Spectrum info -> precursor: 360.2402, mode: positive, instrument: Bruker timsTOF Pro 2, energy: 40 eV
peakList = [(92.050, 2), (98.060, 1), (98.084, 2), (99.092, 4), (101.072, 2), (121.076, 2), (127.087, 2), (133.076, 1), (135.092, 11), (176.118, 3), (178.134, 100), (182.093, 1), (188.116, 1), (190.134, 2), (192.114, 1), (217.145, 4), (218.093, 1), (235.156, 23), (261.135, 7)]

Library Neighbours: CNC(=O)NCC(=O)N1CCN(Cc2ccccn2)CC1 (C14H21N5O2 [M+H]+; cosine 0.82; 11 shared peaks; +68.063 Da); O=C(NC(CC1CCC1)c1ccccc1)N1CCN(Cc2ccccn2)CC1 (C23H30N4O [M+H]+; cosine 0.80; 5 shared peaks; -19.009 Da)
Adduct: [M+H]+
Candidate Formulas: C14H32F3N5S (-0.4 ppm), C19H29N5O2 (+2.2 ppm), C16H33N5O2S (-7.2 ppm), C14H27F2N9 (-7.9 ppm), C17H28F3N5 (+9.0 ppm); 19 CHNOPSFCl formulas within 10 ppm
Formula: C19H29N5O2
Fragments: 261.135 C13H17N4O2+; 235.156 C12H19N4O+; 217.145 C12H17N4+; 178.134 C10H16N3+; 135.092 C8H11N2+; 99.092 C5H11N2+
Rdbe: 8
Smiles: O=C(NCC(=O)N1CCN(Cc2ccccn2)CC1)NC1CCCCC1
